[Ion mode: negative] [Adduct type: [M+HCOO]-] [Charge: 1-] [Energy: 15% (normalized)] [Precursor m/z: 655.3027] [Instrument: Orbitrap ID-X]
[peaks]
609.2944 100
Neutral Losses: CH2O2 (formic acid from the adduct) to 609.2944
Formula: C37H42N2O6
Groups: phenol; methoxy; tertiary amine; benzene ring
Name: Liensinine
Smiles: COc1cc2c(cc1OC)C(Cc1ccc(O)c(Oc3cc4c(cc3OC)CCN(C)C4Cc3ccc(O)cc3)c1)N(C)CC2
